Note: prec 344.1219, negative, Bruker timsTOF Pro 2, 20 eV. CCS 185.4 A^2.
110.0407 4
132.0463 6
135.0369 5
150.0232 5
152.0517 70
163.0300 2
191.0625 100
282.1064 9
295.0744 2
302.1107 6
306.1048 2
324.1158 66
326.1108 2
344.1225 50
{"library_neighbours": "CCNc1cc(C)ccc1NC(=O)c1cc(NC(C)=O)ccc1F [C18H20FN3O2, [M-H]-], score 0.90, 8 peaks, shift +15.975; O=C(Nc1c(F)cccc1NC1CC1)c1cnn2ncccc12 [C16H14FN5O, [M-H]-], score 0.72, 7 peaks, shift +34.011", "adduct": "[M-H]-", "candidate_formulas": "C18H17F2N3O2 (+0.8 ppm), C18H20FN3OS (-5.6 ppm), C13H26ClFNO4P (+5.7 ppm); 66 CHNOPSFCl formulas within 10 ppm", "formula": "C18H17F2N3O2", "smiles": "CC(=O)Nc1ccc(F)c(C(=O)Nc2ccc(F)cc2NC2CC2)c1"}
